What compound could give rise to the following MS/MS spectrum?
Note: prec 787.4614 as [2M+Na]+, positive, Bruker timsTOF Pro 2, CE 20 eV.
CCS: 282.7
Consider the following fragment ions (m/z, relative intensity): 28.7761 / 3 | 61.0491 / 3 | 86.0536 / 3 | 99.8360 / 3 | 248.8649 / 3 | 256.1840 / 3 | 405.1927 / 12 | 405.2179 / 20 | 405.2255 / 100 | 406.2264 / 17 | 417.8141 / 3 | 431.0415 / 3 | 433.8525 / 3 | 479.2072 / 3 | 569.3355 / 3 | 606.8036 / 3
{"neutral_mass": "382.2369", "precursor_ion": "C44H60N8NaO4+", "fragments": "405.2255 C22H30N4NaO2+", "formula": "C22H30N4O2", "rdbe": "10", "groups": "amide, aniline nitrogen, benzene ring, pyrazole", "smiles": "CCn1cc(C2OCCC2C(=O)N2CCN(C(C)C)c3ccccc3C2)cn1"}
